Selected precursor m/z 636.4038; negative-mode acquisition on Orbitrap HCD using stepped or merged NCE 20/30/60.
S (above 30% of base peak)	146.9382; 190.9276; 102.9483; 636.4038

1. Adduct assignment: [M+Cl]-
2. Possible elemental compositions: C36H59NO6 (+0.3 ppm), C27H61F2N7OS2 (-0.5 ppm), C29H62ClF2N5OS (+2.0 ppm), C35H60N3O3P (-4.7 ppm), C36H60ClN3O2 (-5.0 ppm); 50 CHNOPSFCl formulas within 5 ppm
3. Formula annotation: C36H59NO6
4. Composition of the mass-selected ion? C36H59ClNO6-
